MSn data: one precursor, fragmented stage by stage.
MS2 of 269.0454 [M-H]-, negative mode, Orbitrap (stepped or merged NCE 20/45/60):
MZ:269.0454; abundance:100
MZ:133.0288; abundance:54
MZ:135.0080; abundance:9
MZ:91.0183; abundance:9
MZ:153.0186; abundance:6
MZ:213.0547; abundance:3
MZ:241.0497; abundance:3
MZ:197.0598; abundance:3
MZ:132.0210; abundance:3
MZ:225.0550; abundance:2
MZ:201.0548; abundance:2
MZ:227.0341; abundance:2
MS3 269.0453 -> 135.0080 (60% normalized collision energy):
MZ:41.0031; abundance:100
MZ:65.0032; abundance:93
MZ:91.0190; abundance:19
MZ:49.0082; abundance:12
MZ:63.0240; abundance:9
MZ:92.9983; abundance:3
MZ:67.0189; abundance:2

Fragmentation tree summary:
C15H9O5- -(C8H6O2)-> C7H3O3-
1. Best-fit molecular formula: C15H10O5
2. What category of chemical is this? Aurone flavonoids
3. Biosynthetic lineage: Shikimates and Phenylpropanoids / Flavonoids
4. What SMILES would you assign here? O=C1C(=Cc2ccc(O)c(O)c2)Oc2cc(O)ccc21
5. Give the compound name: Sulfuretin
